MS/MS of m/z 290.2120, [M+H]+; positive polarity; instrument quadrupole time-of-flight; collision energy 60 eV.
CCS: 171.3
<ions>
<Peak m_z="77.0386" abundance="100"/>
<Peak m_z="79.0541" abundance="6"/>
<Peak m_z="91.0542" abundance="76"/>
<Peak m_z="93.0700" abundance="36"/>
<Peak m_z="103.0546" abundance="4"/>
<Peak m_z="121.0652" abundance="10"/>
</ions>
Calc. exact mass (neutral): 289.2042
PRECURSOR_FORMULA: C18H28NO2+
Identify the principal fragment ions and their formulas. 121.0652 C8H9O+; 103.0546 C8H7+; 93.0700 C7H9+; 91.0542 C7H7+; 79.0541 C6H7+; 77.0386 C6H5+
Formula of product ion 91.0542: C7H7+
To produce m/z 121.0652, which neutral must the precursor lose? C10H19NO
Notable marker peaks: 91.0542 = benzyl/tropylium, 77.0386 = phenyl
Empirical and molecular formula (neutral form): C18H27NO2
Rings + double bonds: 6
Functional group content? alcohol; tertiary amine; benzene ring; pyrrolidine
Structure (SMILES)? OC1CCCCC1C1CCCN1Cc1ccc(CO)cc1
